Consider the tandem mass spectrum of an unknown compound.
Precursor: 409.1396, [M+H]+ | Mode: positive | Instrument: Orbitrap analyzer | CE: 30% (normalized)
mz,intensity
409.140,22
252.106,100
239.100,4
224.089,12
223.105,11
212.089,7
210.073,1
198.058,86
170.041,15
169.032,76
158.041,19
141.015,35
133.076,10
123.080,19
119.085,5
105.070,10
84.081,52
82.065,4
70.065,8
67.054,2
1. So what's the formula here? C20H22F2N2O3S
2. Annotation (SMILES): c1cc(C)c(S(=O)(=O)N2CCCC2CNC(=O)c2c(F)cccc2F)cc1C
